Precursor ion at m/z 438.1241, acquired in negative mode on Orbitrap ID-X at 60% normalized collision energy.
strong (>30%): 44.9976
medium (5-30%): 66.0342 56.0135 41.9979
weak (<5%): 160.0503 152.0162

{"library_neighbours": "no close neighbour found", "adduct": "[M+HCOO]-", "candidate_formulas": "C20H19N5O2S (-0.1 ppm), C12H29ClN3O5PS (+1.2 ppm), C17H20FN5O3S (-3.0 ppm); 66 CHNOPSFCl formulas within 5 ppm", "formula": "C20H19N5O2S", "smiles": "c1cccn1C(CC(=O)NCCc1nc(-c2ccccn2)no1)c1ccsc1"}
